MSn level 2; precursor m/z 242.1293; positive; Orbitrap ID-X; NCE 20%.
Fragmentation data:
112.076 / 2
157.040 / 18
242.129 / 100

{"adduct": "[M+H]+", "formula": "C14H15N3O", "smiles": "O=C(c1ccc2nccnc2c1)N1CCCCC1", "name": "Ampalex"}
